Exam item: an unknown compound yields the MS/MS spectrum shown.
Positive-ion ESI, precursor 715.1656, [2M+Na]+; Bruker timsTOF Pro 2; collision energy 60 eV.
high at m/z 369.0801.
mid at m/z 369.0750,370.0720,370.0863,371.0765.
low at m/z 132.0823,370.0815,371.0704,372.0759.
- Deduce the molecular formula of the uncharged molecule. C18H16ClFN2O2
- Best-matching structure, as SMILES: NC(=O)C1Cc2ccccc2CN1C(=O)Cc1c(F)cccc1Cl
- Compound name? 2-[2-(2-chloro-6-fluorophenyl)acetyl]-1,2,3,4-tetrahydroisoquinoline-3-carboxamide
